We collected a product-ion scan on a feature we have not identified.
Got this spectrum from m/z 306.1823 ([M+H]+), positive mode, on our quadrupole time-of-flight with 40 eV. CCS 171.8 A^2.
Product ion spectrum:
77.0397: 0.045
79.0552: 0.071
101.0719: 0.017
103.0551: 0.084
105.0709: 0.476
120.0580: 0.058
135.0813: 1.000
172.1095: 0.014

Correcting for [M+H]+, the parent compound comes out at 306.1823 - 1.0073 = 305.1750 Da.
17 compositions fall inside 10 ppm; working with C16H23N3O3 (+3.5 ppm; RDBE 7).
Fragment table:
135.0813 C9H11O+, loss of C7H13N3O2
105.0709 C8H9+, loss of C8H15N3O3
103.0551 C8H7+, loss of C8H17N3O3
79.0552 C6H7+, loss of C10H17N3O3
77.0397 C6H5+, loss of C10H19N3O3; phenyl
Fragment-to-structure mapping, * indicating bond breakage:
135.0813 *C(C)c1ccccc1OC
105.0709 *c1ccccc1C(*)C
103.0551 *c1ccccc1C(*)C
79.0552 *c1ccccc1*
Thus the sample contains 4-(2-{[1-(2-methoxyphenyl)ethyl](methyl)amino}acetyl)piperazin-2-one (C16H23N3O3), drawn as COc1ccccc1C(C)N(C)CC(=O)N1CCNC(=O)C1.
